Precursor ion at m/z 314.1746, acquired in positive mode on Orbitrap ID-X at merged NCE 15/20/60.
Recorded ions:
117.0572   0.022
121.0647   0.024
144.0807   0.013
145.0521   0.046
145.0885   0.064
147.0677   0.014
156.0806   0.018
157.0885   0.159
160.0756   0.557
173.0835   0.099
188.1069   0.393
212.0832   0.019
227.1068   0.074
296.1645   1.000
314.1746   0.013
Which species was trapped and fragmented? [M+H]+
What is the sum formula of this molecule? C19H23NO3
Inferred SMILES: COc1ccc(C(O)(c2ccc(OC)cc2)C2CCCN2)cc1
